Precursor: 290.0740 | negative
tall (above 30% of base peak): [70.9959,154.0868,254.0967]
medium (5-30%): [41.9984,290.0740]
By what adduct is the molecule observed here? [M+Cl]-
Monoisotopic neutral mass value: 255.1041
Give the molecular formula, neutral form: C11H17N3O2S
Marker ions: 41.9984 = cyanate
Functional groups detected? amide, alcohol
Resolved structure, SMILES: Cc1nnsc1C(=O)NCC1(O)CCCCC1
Which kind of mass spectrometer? Orbitrap ID-X
Collision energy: stepped or merged NCE 15/20/60
